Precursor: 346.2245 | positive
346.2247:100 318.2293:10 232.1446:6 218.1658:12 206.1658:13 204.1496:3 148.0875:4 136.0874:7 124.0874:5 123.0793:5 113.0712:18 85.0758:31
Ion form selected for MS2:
[M+H]+
Formula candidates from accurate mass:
C18H27N5O2 (+2.2 ppm), C18H35NOS2 (+3.5 ppm), C15H28F5N3 (-9.0 ppm); 19 CHNOPSFCl formulas within 10 ppm
What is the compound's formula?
C18H27N5O2
Annotate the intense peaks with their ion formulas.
318.2293 C17H28N5O+; 218.1658 C13H20N3+; 206.1658 C12H20N3+; 113.0712 C5H9N2O+; 85.0758 C4H9N2+
Which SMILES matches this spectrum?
Cc1cc(NC(=O)CN2CCNC(=O)C2)cnc1N1CCCCC1C
MS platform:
Bruker timsTOF Pro 2
Energy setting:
20/40/60 eV combined
CCS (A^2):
193.8
